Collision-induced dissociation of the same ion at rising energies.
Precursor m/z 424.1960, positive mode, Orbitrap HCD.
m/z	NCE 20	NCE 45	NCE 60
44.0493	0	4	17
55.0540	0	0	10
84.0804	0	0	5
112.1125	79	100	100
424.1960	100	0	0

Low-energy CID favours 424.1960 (C20H25F3N5O2+), whereas high-energy CID favours 112.1125 (C7H14N+).
ADDUCT: [M+H]+
FORMULA: C20H24F3N5O2
SMILES: N(C(=O)CN1CCCCC1C)c1ccc(F)c(NC(=O)c2cnn(C)c2C(F)F)c1
